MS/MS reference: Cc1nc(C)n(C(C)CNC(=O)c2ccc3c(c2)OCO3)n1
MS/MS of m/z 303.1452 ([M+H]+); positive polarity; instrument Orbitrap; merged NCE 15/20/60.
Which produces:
intense, 30-100% | 149.0233; 206.0814
moderate, 5-30% | 121.0283; 303.1458
faint, 0-5% | 98.0712
